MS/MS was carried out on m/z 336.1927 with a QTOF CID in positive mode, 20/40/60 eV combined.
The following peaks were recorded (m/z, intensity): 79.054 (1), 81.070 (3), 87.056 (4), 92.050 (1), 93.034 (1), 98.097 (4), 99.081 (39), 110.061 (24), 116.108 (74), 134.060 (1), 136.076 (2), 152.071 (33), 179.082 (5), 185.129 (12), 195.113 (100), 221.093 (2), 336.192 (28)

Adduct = [M+H]+
Formula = C17H25N3O4
Smiles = CC(=O)Nc1cccc(OCCNC(=O)NC(C)C2CCCO2)c1
